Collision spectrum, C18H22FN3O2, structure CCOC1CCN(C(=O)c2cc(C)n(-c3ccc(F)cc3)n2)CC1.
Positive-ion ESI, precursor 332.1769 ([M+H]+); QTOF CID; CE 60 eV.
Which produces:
INTENSE, > 30 %	134.0406 160.0434 203.0619
MODERATE, 5–30 %	107.0296 133.0325 148.0561 173.0515 174.0592 175.0669
FAINT, ≤ 5 %	121.0454 128.0501 136.0562 155.0612
